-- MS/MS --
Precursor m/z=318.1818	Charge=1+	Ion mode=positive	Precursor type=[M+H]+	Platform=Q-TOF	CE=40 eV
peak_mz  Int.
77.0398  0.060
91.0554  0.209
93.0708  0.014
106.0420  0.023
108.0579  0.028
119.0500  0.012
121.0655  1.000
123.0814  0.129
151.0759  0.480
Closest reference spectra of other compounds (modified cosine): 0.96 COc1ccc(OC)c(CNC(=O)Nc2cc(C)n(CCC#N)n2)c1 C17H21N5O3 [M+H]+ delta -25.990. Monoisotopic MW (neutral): 317.1739. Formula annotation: C17H23N3O3. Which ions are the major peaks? 151.0759 C9H11O2+; 123.0814 C8H11O+; 121.0655 C8H9O+; 91.0554 C7H7+; 77.0398 C6H5+. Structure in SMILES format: COc1ccc(OC)c(CNc2nnc(CC3CCCC3)o2)c1.
